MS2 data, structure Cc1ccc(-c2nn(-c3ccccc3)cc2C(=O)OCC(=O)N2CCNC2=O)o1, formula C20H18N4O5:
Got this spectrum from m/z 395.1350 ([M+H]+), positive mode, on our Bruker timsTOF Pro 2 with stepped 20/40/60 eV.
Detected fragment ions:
low abundance (<5%)	77.040 [C6H5+], 104.050, 120.045, 127.051 [C5H7N2O2+], 148.040, 181.077 [C12H9N2+], 223.088 [C14H11N2O+], 227.082 [C13H11N2O2+]
less abundant (5-30%)	195.090, 269.093 [C15H13N2O3+], 395.136 [C20H19N4O5+]
abundant (>30%)	251.083 [C15H11N2O2+]
